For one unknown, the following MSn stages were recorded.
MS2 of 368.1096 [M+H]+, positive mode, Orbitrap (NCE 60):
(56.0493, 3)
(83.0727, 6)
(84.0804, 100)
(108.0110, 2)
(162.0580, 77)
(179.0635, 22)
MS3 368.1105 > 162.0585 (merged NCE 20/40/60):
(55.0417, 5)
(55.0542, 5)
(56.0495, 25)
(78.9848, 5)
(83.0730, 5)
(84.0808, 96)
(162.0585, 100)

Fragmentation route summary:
C16H22N3O3S2+ -(C10H10N2OS)-> C6H12NO2S+
FORMULA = C16H21N3O3S2
SMILES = Cc1cc(C)c2sc(NC(=O)C3CCCCN3S(C)(=O)=O)nc2c1
